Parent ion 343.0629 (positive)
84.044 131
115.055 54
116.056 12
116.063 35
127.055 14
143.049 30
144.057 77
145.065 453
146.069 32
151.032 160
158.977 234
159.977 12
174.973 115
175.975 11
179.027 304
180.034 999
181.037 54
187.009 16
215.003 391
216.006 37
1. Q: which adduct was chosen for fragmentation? [M+H]+
2. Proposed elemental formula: C15H16Cl2N2O3
3. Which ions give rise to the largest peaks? 215.003 C10H9Cl2O+; 179.027 C10H8ClO+; 145.065 C10H9O+
4. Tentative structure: O=C1CCC(C(=O)NC2CCCOc3c2ccc(Cl)c3Cl)N1
5. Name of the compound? (2R)-N-(8,9-dichloro-2,3,4,5-tetrahydro-1-benzoxepin-5-yl)-5-oxopyrrolidine-2-carboxamide
6. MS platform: Bruker timsTOF Pro 2
7. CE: 40 eV
8. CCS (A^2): 179.3
